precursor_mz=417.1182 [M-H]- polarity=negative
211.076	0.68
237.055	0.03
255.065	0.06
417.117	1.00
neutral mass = 418.1264
formula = C21H22O9
fragments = 255.065 C15H11O4-, 211.076 C14H11O2-
rdbe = 11
smiles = O=C(OC1OC(CO)C(O)C(O)C1O)c1c(O)cc(O)cc1C=Cc1ccccc1
name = [3,4,5-trihydroxy-6-(hydroxymethyl)oxan-2-yl] 2,4-dihydroxy-6-[(E)-2-phenylethenyl]benzoate
instrument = Orbitrap ID-X
collision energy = NCE 20%
